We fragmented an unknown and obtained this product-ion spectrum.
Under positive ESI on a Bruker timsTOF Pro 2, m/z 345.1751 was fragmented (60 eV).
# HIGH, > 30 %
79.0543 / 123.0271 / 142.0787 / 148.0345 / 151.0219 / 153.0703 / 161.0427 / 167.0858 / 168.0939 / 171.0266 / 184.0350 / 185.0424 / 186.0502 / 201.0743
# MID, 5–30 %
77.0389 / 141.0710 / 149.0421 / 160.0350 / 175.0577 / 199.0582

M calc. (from [M+H]+): 345.1751 - 1.0073 = 344.1678 Da
10 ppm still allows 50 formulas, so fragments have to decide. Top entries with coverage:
C18H24N4OS +2.2 ppm, 100%
C10H20N10O4 +2.7 ppm, 89%
C11H21FN10S +6.6 ppm, 82%
C18H24N4OS explains the most fragment signal, so it is taken as the formula (+2.2 ppm, 9 rings plus double bonds).
The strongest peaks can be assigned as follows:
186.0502 C12H10S+, loss of C6H15N4O
185.0424 C12H9S+, loss of C6H16N4O
171.0266 C11H7S+, loss of C7H18N4O
151.0219 C8H7OS+, loss of C10H18N4
123.0271 C7H7S+, loss of C11H18N4O
Parts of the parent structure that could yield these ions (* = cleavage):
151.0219 *Sc1ccc(C)cc1C(*)=O
123.0271 *Sc1ccc(C)cc1*
Conclusion: 2-(cyclopentylsulfanyl)-N-[(4-ethyl-4H-1,2,4-triazol-3-yl)methyl]-5-methylbenzamide, C18H24N4OS, n1cn(CC)c(CNC(=O)c2cc(C)ccc2SC2CCCC2)n1.
